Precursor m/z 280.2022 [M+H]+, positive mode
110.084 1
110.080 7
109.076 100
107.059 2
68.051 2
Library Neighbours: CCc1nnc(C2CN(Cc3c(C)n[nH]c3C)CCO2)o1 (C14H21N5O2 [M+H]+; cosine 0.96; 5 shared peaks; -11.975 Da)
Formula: C15H25N3O2
Smiles: COC(=O)C1(CNCc2cnn(C)c2C)CCCCC1
Instrument: Bruker timsTOF Pro 2
Collision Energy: 60 eV
Ccs: 169.7
